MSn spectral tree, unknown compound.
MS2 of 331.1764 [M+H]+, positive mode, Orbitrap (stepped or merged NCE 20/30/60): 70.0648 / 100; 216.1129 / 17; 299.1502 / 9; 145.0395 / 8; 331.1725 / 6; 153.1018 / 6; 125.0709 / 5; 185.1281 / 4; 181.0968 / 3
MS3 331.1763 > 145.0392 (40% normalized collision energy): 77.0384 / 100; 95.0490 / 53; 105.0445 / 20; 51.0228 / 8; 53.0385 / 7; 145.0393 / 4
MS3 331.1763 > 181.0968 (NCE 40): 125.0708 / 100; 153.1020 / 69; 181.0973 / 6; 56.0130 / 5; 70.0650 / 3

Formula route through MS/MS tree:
C17H23N4O3+ -(C9H18N2O2)-> C8H5N2O+
Formula: C17H22N4O3
Smiles: COCCCNC(=O)N1CCCC1c1nc(-c2ccccc2)no1
